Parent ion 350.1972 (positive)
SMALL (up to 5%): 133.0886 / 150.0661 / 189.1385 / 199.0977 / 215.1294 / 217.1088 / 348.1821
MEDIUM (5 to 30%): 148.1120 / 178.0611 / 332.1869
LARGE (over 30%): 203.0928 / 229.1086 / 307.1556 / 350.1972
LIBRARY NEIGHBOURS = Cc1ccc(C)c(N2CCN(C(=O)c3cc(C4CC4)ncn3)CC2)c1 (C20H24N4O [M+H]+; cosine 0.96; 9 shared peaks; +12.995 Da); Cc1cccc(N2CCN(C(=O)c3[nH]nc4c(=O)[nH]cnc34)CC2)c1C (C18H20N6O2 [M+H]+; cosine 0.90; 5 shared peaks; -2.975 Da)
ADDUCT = [M+H]+
NEUTRAL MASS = 349.1903
FORMULA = C20H23N5O
FRAGMENTS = 332.1869 C20H22N5+; 307.1556 C18H19N4O+; 229.1086 C12H13N4O+; 203.0928 C10H11N4O+; 148.1120 C10H14N+
SMILES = Cc1ccc(C)c(N2CCN(C(=O)c3cc(C)n4nccc4n3)CC2)c1
NAME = 1-(2,5-DIMETHYLPHENYL)-4-{7-METHYLPYRAZOLO[1,5-A]PYRIMIDINE-5-CARBONYL}PIPERAZINE
INSTRUMENT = Orbitrap ID-X
COLLISION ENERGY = NCE 30
